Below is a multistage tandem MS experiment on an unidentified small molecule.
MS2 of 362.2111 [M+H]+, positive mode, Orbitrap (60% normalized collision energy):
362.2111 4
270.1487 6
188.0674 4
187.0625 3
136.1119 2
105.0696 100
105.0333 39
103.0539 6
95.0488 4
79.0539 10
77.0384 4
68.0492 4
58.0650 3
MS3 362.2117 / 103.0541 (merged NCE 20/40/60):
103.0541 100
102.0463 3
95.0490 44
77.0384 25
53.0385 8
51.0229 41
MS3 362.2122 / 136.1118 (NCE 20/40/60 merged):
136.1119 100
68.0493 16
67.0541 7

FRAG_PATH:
C24H28NO2+, minus C16H21NO2 gives C8H7+
C24H28NO2+, minus C15H14O2 gives C9H14N+
1. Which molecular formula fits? C24H27NO2
2. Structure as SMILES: O=C(OC1C2CCC1C1CN(CCc3ccccc3)CC12)c1ccccc1
